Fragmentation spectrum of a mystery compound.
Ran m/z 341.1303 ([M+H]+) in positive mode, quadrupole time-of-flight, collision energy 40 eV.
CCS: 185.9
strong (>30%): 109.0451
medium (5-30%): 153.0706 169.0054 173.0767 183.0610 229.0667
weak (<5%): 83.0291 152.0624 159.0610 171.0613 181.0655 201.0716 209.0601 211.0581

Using [M+H]+, the arithmetic 341.1303 - 1.0073 gives 340.1230 Da for M.
Mass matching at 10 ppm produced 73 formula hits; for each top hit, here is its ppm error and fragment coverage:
C12H17FN8OS +0.1 ppm, 100%
C10H19F2N6O3P +1.7 ppm, 99%
C19H17FN2O3 +2.1 ppm, 100%
C10H22FN6O2PS -4.8 ppm, 100%
C13H18FN6O2P +5.1 ppm, 100%
Parsimony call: C19H17FN2O3 (+2.1 ppm, RDBE 12) beats C12H17FN8OS, which covers the fragments equally but needs more heteroatom kinds.
Peak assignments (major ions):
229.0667 C14H10FO2+, loss of C5H8N2O
201.0716 C13H10FO+, loss of C6H8N2O2
183.0610 C13H8F+, loss of C6H10N2O3
173.0767 C12H10F+, loss of C7H8N2O3
109.0451 C7H6F+, loss of C12H12N2O3; fluorobenzyl
So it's Cc1noc(C)c1NC(=O)c1cccc(OCc2ccc(F)cc2)c1, which fits C19H17FN2O3.
